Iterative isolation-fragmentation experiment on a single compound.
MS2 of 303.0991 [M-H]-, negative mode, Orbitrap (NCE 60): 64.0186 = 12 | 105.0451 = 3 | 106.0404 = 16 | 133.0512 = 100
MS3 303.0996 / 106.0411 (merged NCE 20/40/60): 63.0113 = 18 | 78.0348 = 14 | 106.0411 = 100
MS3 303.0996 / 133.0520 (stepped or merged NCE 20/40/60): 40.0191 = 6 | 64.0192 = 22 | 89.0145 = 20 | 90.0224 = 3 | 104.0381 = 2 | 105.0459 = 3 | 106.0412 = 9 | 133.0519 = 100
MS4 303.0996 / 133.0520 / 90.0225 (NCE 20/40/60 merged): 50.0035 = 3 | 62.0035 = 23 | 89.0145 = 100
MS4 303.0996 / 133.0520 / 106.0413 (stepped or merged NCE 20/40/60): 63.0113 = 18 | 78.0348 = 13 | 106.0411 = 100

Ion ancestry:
C16H11N6O-, minus C10H6N2O gives C6H5N4-, minus CH3N2 gives C5H2N2-
C16H11N6O-, minus C10H6N2O gives C6H5N4-, minus CHN gives C5H4N3-
Question: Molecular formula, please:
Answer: C16H12N6O
Question: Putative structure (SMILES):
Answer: Cc1nnc2ccc(C(=O)Nc3cccc4ncccc34)nn12
